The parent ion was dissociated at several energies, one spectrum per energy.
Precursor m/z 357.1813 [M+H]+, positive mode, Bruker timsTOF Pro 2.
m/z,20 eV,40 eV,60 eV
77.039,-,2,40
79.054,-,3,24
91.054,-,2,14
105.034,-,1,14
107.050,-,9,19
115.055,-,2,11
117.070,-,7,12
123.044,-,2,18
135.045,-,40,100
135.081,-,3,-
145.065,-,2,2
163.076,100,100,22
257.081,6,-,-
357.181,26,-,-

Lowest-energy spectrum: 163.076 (C10H11O2+) on top. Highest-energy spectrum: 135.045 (C8H7O2+) on top.
{"fragments": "163.076 C10H11O2+, 135.045 C8H7O2+, 123.044 C7H7O2+, 117.070 C9H9+, 115.055 C9H7+, 107.050 C7H7O+, 105.034 C7H5O+, 91.054 C7H7+", "formula": "C20H24N2O4", "smiles": "O=C(c1ccoc1)N1CCC(NCc2cccc3c2OCCCO3)CC1"}
